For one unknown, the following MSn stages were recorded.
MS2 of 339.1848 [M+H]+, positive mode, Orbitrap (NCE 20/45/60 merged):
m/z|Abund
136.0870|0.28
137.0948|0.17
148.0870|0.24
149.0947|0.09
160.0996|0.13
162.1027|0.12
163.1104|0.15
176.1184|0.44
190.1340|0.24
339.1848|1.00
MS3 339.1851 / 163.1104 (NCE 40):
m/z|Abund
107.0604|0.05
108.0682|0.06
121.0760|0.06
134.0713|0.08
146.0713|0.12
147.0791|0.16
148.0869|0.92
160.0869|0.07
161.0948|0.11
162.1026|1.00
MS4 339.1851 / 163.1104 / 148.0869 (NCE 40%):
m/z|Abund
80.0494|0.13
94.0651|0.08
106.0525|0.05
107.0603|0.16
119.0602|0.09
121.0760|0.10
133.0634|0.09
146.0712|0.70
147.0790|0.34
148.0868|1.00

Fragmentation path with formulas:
C16H27N4O2S+, minus C7H14NO2S gives C9H13N3+, minus CH3 gives C8H10N3+
Question: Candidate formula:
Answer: C16H26N4O2S
Question: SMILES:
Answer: Cc1ncnc(N2CCC(S(=O)(=O)N3CCCCC3)CC2)c1C
